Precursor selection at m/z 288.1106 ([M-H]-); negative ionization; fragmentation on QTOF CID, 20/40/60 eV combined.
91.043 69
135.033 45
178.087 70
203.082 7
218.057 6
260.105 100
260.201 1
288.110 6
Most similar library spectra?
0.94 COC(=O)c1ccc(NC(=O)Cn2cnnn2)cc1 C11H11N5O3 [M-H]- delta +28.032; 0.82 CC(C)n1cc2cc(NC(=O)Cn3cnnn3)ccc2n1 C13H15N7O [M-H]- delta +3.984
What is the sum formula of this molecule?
C13H15N5O3
Major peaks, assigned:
178.087 C10H12NO2-, 91.043 C6H5N-
Tentative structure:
CCCOC(=O)c1ccc(NC(=O)Cn2cnnn2)cc1
What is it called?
propyl 4-[2-(1H-1,2,3,4-tetrazol-1-yl)acetamido]benzoate
